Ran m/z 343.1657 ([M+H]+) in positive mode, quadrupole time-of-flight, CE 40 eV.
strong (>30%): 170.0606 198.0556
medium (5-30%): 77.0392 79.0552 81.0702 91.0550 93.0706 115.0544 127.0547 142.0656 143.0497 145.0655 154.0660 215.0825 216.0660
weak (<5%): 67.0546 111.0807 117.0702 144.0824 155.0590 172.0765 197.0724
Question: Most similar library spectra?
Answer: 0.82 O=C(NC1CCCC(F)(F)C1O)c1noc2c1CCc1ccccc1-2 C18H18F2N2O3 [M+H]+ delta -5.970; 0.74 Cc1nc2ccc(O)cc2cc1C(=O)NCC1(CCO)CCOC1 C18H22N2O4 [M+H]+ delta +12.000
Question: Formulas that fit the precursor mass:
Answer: C10H24FN6O4P (+1.0 ppm), C19H22N2O4 (+1.4 ppm), C18H27ClO4 (-4.0 ppm); 58 CHNOPSFCl formulas within 10 ppm
Question: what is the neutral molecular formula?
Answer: C19H22N2O4
Question: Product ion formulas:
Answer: 215.0825 C12H11N2O2+, 198.0556 C12H8NO2+, 170.0606 C11H8NO+
Question: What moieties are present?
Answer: amide, alcohol, benzene ring
Question: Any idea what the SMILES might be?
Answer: O=C(NC1(CCO)CCOCC1)c1noc2c1CCc1ccccc1-2
